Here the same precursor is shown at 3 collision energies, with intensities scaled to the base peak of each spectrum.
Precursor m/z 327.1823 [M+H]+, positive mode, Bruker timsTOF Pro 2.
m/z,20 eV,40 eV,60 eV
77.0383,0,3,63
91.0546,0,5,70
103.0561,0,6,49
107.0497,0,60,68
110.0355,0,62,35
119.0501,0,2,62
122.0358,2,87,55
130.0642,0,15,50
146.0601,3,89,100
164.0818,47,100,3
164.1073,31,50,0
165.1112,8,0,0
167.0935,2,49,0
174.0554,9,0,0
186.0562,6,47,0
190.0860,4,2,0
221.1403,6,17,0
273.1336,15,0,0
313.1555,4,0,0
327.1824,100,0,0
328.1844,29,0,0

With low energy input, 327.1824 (C18H23N4O2+) is the prominent product ion; with high energy input, 146.0601 (C9H8NO+) is.
Formula: C18H22N4O2
Smiles: C1(C)COc2ccccc2CN1C(=O)Nc1cnn(C2CCC2)c1
